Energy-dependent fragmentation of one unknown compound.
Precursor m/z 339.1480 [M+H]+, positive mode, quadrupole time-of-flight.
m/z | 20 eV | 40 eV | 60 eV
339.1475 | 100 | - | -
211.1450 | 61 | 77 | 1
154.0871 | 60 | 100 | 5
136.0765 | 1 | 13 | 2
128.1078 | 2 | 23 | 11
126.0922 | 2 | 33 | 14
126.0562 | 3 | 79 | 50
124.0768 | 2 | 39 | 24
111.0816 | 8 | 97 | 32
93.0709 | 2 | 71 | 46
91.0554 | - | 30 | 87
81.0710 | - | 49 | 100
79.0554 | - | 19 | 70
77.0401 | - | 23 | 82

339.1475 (C17H24ClN2O3+) rules the low-energy spectrum, and 81.0710 (C6H9+) rules the high-energy one.
Formula: C17H23ClN2O3
Smiles: CC(CNC(=O)N1CCC2(CCOC2)C1)Oc1ccc(Cl)cc1
